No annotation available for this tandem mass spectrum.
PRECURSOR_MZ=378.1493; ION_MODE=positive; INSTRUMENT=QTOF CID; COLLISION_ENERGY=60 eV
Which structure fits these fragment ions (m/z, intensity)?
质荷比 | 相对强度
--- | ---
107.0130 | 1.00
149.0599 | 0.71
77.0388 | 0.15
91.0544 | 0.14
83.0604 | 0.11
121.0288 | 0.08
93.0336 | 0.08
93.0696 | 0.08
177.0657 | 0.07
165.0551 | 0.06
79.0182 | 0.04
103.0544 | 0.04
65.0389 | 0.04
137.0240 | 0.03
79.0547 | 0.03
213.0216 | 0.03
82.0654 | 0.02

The [M+H]+ assignment implies a neutral mass of 378.1493 - 1.0073 = 377.1420 Da.
Formula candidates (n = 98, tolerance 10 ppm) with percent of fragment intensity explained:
C13H18F3N7O3 -0.8 ppm, 100%
C11H23N9O2S2 +1.1 ppm, 100%
C16H17F2N7O2 +2.2 ppm, 100%
C18H23N3O4S +2.9 ppm, 100%
Equal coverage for C18H23N3O4S and C13H18F3N7O3 in the MS/MS; the formula we report is C18H23N3O4S (+2.9 ppm, RDBE 9).
Consistent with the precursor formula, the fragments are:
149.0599 C9H9O2+, loss of C9H15N3O2S
107.0130 C6H3O2+, loss of C12H21N3O2S
91.0544 C7H7+, loss of C11H17N3O4S
83.0604 C4H7N2+, loss of C14H17NO4S
77.0388 C6H5+, loss of C12H19N3O4S; phenyl
Observed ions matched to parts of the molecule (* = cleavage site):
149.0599 *c1ccc2c(c1)OCCCO2
83.0604 *n1cncc1C
The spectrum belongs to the C18H23N3O4S compound Cc1cncn1C1CCN(S(=O)(=O)c2ccc3c(c2)OCCCO3)CC1.
